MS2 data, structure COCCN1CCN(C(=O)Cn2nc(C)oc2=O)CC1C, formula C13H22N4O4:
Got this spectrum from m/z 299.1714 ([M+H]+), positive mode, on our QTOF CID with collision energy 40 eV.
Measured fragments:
224.1023 : 0.26; 198.1242 : 0.15; 183.1500 : 0.10; 170.1286 : 0.15; 140.0857 : 0.10
139.0869 : 0.24; 137.0714 : 0.15; 130.0859 : 0.10; 127.1232 : 0.17; 125.0711 : 0.10
112.0763 : 0.11; 111.0924 : 0.35; 109.0764 : 1.00; 102.0919 : 0.27; 98.0844 : 0.18
97.0764 : 0.11; 95.0605 : 0.10; 84.0806 : 0.16; 70.0653 : 0.16
